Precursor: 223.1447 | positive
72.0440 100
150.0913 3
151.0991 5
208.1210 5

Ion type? [M]+
Chemical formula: C12H19N2O2+
Assigned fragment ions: 208.1210 C11H16N2O2+, 151.0991 C9H13NO+, 72.0440 C3H6NO+
Structure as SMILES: [N+](C)(C)(C)c1cccc(OC(=O)N(C)C)c1
Title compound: Neostigmine
Which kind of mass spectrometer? Orbitrap ID-X
Which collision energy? 60% (normalized)
